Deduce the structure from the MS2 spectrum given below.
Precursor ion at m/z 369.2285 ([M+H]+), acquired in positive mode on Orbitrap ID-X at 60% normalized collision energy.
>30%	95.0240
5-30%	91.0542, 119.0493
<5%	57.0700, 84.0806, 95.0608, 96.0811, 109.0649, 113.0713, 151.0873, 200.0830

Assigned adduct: [M+H]+. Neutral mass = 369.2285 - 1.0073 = 368.2212 Da.
formula_candidates=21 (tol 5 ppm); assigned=C21H28N4O2; error=0.0 ppm; rdbe=10
My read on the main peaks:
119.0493 C8H7O+, loss of C13H22N4O
95.0240 C4H3N2O+, loss of C17H26N2O
91.0542 C7H7+, loss of C14H22N4O2
Compound: Cc1ccccc1C(=O)NC1CCN(C(=O)c2cnn(C(C)(C)C)c2)CC1; Formula: C21H28N4O2
